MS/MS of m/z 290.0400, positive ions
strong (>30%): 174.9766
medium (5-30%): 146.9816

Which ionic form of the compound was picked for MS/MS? [M+H]+. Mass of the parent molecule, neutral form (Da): 289.0317. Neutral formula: C12H10ClF2NO3. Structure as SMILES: O=C(O)C1CCCN1C(=O)c1cc(F)c(F)cc1Cl. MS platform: Bruker timsTOF Pro 2. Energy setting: 40 eV. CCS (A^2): 155.6.
